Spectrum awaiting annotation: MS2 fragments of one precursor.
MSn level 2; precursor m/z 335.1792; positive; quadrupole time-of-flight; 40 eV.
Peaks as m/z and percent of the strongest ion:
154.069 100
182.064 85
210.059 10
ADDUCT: [M+H]+
NEUTRAL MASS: 334.1715
FORMULA: C18H26N2O2S
GROUPS: amide; thiazole
SMILES: CC(C1CC1)N(C(=O)Cn1c2c(sc1=O)CCCCC2)C1CC1
